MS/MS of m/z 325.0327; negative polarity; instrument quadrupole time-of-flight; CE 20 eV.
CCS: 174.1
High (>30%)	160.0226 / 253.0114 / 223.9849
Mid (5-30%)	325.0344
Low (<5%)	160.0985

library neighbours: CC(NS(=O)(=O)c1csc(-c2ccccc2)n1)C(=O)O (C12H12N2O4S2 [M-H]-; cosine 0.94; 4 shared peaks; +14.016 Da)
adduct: [M-H]-
candidate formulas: C13H14N2O4S2 (+1.5 ppm), C18H12Cl2N2 (+6.8 ppm), C13H14F4OS2 (-6.9 ppm), C9H16ClN4O3PS (+9.4 ppm); 105 CHNOPSFCl formulas within 10 ppm
formula: C13H14N2O4S2
fragments: 253.0114 C10H9N2O2S2-, 223.9849 C9H6NO2S2-, 160.0226 C9H6NS-
smiles: CC(C(=O)O)N(C)S(=O)(=O)c1csc(-c2ccccc2)n1
